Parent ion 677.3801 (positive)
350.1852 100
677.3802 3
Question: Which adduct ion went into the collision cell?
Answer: [2M+Na]+
Question: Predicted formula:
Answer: C19H25N3O2
Question: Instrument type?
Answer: Bruker timsTOF Pro 2
Question: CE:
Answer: 20 eV
Question: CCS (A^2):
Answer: 273.2
